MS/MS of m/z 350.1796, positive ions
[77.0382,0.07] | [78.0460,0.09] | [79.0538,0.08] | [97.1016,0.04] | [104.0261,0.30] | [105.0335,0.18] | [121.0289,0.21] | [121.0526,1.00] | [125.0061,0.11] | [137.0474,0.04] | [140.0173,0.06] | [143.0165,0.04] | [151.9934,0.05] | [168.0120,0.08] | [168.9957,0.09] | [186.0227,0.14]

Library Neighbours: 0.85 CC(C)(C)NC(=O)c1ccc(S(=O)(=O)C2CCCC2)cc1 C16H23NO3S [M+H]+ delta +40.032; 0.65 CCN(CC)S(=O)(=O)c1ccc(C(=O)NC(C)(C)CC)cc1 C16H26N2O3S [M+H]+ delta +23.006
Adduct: [M+H]+
Formula: C19H27NO3S
Precursor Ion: C19H28NO3S+
Fragments: 186.0227 C7H8NO3S+; 125.0061 C6H5OS+; 121.0526 C7H7NO+; 105.0335 C7H5O+; 104.0261 C7H4O+
Rdbe: 7
Groups: amide, sulfone, benzene ring
Smiles: c1cc(C(=O)NC2(C)CCCCC2)ccc1S(=O)(=O)C1CCCC1
Instrument: Bruker timsTOF Pro 2
Collision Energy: 60 eV
Ccs: 194.6
